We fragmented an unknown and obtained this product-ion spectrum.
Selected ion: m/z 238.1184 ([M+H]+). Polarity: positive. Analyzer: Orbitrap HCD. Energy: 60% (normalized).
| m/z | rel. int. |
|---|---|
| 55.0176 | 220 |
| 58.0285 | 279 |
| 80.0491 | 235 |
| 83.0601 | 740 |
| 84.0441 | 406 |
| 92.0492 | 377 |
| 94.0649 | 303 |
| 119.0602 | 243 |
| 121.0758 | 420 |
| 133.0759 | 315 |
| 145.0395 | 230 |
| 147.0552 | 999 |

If [M+H]+ is correct, the neutral compound is 238.1184 - 1.0073 = 237.1111 Da.
At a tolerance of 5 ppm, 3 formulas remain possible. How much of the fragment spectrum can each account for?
C9H17F2N3S 0.0 ppm, 27%
C11H15N3O3 -0.9 ppm, 95%
C6H16ClN7O +2.7 ppm, 39%
Assigning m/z 121.0758 as C7H9N2+ works for C11H15N3O3; the same peak has no subformula in C6H16ClN7O.
C11H15N3O3 explains the most fragment signal, so it is taken as the formula (-0.9 ppm, 6 rings plus double bonds).
Fragment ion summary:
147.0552 C8H7N2O+, loss of C3H9NO2
121.0758 C7H9N2+, loss of C4H7NO3
92.0492 C6H6N+, loss of C5H10N2O3
84.0441 C4H6NO+, loss of C7H10N2O2
83.0601 C4H7N2+, loss of C7H9NO3
Assign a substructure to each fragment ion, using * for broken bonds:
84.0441 *CCC(=O)N(*)C
83.0601 *c1ccnn1C
Formula C11H15N3O3 - structure CN1C(=O)CCC(C(=O)O)C1c1ccnn1C.
